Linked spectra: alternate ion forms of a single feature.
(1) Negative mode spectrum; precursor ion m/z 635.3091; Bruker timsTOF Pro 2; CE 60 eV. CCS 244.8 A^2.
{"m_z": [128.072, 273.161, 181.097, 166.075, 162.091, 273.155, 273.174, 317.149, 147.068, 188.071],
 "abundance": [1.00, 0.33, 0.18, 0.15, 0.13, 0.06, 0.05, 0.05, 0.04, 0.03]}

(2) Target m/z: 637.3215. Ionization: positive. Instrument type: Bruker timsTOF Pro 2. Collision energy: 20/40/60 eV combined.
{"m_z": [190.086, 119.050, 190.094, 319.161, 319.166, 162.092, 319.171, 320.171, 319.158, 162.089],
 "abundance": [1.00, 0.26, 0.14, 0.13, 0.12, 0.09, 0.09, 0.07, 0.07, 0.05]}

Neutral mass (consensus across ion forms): 318.1582 from 635.3091 as [2M-H]-, 318.1571 from 637.3215 as [2M+H]+
Q: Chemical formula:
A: C17H22N2O4
Q: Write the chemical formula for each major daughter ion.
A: from the [2M+H]+ precursor, 319.166 C17H23N2O4+; 190.086 C11H12NO2+; 162.092 C10H12NO+; 119.050 C8H7O+
Q: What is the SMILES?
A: Cc1ccc(C(=O)N(C)CC(=O)N2CCCC(C(=O)O)C2)cc1
Q: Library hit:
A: 1-{2-[N-methyl-1-(4-methylphenyl)formamido]acetyl}piperidine-3-carboxylic acid
